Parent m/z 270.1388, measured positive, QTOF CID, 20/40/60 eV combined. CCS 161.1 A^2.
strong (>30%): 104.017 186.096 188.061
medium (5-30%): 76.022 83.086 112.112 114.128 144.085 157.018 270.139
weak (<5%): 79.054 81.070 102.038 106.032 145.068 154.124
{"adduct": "[M+H]+", "formula": "C11H19N5OS", "name": "N-cyclohexyl-N-methyl-2-[(1-methyl-1H-1,2,3,4-tetrazol-5-yl)sulfanyl]acetamide", "smiles": "CN(C(=O)CSc1nnnn1C)C1CCCCC1"}
